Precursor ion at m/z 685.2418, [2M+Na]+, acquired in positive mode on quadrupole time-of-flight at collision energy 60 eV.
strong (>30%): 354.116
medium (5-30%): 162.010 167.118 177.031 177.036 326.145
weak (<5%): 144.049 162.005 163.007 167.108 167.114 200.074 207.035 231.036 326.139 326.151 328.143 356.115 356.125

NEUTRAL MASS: 331.1267
FORMULA: C16H18FN5S
GROUPS: thioether; benzene ring; imidazole; aryl fluoride
SMILES: c1c(F)ccc2c1nc(CSc1nnc(C)n1CC=C)n2CC
